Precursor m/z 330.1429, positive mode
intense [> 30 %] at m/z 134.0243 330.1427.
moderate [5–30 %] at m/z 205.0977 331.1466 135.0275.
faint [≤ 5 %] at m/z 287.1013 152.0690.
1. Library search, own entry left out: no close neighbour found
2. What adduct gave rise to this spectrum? [M+H]+
3. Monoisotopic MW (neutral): 329.1351
4. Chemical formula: C15H18F3N3O2
5. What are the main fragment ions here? 287.1013 C13H14F3N2O2+; 205.0977 C11H13N2O2+; 134.0243 C7H4NO2+
6. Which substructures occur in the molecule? amide; tertiary amine; nitrile; furan; trifluoromethyl
7. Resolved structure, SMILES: Cc1oc(C#N)cc1C(=O)N1CCN(CC(F)(F)F)CC(C)C1
8. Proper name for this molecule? 5-methyl-4-[6-methyl-4-(2,2,2-trifluoroethyl)-1,4-diazepane-1-carbonyl]furan-2-carbonitrile
9. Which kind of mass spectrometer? Bruker timsTOF Pro 2
10. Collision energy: stepped 20/40/60 eV
11. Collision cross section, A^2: 172.4
